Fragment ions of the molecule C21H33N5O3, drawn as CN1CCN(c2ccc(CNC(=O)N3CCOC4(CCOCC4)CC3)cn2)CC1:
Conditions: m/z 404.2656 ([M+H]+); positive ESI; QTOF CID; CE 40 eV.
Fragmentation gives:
176.0821 999 C9H10N3O+
190.1342 640 C11H16N3+
233.1402 190 C12H17N4O+
347.2082 146 C18H27N4O3+
178.1344 93 C10H16N3+
121.0764 77 C7H9N2+
133.0765 52 C8H9N2+
202.0981 51 C11H12N3O+
404.2659 22 C21H34N5O3+
CCS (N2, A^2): 198.3
